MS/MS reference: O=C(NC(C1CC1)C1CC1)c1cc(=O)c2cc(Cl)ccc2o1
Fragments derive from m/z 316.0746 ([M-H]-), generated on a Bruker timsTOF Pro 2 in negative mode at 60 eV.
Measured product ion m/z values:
75.0231 (413), 143.0135 (999, C9H3O2-), 178.9914 (552, C9H4ClO2-)
